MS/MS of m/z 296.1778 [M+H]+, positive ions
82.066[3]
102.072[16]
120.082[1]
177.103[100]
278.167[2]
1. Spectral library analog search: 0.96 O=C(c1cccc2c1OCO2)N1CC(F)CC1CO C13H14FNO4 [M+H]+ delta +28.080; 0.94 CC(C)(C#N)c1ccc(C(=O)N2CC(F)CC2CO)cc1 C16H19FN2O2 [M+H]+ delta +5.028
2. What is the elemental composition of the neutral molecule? C15H22FN3O2
3. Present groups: amide, alcohol, pyrrolidine, pyrazole
4. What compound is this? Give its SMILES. O=C(c1cc(C2CCCCC2)n[nH]1)N1CC(F)CC1CO
5. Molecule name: [(2S,4S)-1-(3-cyclohexyl-1H-pyrazole-5-carbonyl)-4-fluoropyrrolidin-2-yl]methanol
6. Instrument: Bruker timsTOF Pro 2
7. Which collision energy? 40 eV
8. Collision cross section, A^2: 173.2
